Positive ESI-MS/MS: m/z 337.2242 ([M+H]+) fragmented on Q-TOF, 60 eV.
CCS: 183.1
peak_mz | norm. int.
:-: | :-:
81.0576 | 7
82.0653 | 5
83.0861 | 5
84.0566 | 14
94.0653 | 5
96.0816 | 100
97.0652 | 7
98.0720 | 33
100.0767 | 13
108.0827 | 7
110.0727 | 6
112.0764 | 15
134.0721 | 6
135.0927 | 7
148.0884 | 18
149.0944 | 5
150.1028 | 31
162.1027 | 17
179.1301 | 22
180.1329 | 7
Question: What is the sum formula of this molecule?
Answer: C17H28N4O3
Question: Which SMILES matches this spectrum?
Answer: Cn1cnnc1CC1(O)CCCN(C(=O)COCC2CCCC2)C1
Question: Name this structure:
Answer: 2-(cyclopentylmethoxy)-1-{3-hydroxy-3-[(4-methyl-4H-1,2,4-triazol-3-yl)methyl]piperidin-1-yl}ethan-1-one
